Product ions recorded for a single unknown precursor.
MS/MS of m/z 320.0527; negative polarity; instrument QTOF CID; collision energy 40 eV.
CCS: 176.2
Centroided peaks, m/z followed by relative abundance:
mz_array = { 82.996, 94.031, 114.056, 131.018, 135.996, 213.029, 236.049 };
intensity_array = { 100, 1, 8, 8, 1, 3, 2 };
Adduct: [M-H]-
Precursor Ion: C16H15ClNO2S-
Formula: C16H16ClNO2S
Groups: amide, benzene ring, thiophene, aryl chloride
Smiles: O=C(NC(c1ccc(Cl)cc1)c1cccs1)C1CCOC1
Name: N-[(4-chlorophenyl)(thiophen-2-yl)methyl]oxolane-3-carboxamide
